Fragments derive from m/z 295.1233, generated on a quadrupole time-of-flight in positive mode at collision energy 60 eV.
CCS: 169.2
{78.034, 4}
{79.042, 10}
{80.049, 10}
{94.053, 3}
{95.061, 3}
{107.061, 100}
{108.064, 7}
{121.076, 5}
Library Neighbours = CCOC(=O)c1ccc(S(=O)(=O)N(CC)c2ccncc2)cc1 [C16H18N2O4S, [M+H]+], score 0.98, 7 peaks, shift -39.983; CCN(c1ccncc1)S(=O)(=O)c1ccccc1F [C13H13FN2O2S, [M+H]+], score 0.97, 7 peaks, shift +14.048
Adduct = [M+H]+
Candidate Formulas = C10H19FN4O3S (-0.6 ppm), C8H13F3N8O (-1.4 ppm), C13H18N4O2S (+3.3 ppm); 34 CHNOPSFCl formulas within 10 ppm
Formula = C13H18N4O2S
Precursor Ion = C13H19N4O2S+
Fragments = 121.076 C7H9N2+; 107.061 C6H7N2+; 95.061 C5H7N2+; 94.053 C5H6N2+; 80.049 C5H6N+; 79.042 C5H5N+; 78.034 C5H4N+
Smiles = CCN(c1ccncc1)S(=O)(=O)c1cn(C(C)C)cn1
